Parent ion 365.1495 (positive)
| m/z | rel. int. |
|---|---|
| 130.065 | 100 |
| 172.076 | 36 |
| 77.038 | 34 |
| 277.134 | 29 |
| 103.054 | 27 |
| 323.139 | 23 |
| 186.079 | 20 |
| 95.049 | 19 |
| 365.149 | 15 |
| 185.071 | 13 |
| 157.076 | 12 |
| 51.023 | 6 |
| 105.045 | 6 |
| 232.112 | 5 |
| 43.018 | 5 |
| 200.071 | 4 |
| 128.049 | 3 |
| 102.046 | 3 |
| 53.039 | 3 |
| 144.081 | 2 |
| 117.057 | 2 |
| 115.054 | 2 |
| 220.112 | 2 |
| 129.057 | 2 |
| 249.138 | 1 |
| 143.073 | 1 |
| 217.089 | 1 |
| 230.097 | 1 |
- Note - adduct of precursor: [M+H]+
- Which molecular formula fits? C21H20N2O4
- Formula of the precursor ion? C21H21N2O4+
- Identify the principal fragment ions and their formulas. 277.134 C18H17N2O+, 172.076 C11H10NO+, 130.065 C9H8N+, 103.054 C8H7+, 77.038 C6H5+
- Which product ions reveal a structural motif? 130.065 = indolylmethyl (quinolinium), 77.038 = phenyl
- Predicted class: Organic acids and derivatives > Carboxylic acids and derivatives > Amino acids, peptides, and analogues
- 2D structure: CC(=O)c1cn(CC(=O)NC(Cc2ccccc2)C(=O)O)c2ccccc12
- Identify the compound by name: EiM08-11072
- Instrument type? Orbitrap ID-X, MSn scans merged into one pseudo-MS2
- Which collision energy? merged NCE 20/30/40/60
